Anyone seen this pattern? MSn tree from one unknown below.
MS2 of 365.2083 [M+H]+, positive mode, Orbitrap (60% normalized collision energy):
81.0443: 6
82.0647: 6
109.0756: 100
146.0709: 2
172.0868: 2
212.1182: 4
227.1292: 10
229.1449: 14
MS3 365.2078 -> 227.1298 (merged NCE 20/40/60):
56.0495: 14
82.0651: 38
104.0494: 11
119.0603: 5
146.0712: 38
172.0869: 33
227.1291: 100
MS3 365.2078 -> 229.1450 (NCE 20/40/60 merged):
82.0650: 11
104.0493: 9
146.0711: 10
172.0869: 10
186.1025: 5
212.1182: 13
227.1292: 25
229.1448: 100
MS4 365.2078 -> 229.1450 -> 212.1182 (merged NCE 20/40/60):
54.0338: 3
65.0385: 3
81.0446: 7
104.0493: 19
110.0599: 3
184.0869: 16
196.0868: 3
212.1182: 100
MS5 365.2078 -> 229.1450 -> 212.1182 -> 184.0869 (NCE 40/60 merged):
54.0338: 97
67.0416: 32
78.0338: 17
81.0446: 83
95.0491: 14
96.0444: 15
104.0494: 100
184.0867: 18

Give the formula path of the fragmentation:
C20H25N6O+ -(C7H10N2O)-> C13H15N4+
C20H25N6O+ -(C7H8N2O)-> C13H17N4+ -(H3N)-> C13H14N3+ -(C2H4)-> C11H10N3+
Based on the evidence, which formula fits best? C20H24N6O
Structure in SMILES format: CC(C)(C(=O)N1CCC(c2nc(-c3ccccc3)n[nH]2)CC1)c1cnc[nH]1
